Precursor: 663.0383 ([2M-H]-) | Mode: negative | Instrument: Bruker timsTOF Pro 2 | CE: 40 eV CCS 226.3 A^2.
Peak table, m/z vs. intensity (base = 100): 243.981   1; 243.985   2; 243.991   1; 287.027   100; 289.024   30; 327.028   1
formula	C12H13ClN2O5S
name	2-chloro-4-[(3,5-dimethyl-4-oxoimidazolidin-1-yl)sulfonyl]benzoic acid
smiles	CC1C(=O)N(C)CN1S(=O)(=O)c1ccc(C(=O)O)c(Cl)c1
